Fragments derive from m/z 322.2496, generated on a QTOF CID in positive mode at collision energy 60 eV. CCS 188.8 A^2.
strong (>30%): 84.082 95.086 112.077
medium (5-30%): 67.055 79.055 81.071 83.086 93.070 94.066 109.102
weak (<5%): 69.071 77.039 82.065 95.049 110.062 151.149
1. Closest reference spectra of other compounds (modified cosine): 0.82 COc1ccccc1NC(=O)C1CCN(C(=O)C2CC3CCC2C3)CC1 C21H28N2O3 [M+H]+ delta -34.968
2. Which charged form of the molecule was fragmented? [M+H]+
3. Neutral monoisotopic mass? 321.2416
4. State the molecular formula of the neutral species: C18H31N3O2
5. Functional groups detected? amide; urea; piperidine
6. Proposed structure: C1CCCCC12CCC(NC(=O)C1CCN(C(N)=O)CC1)CC2
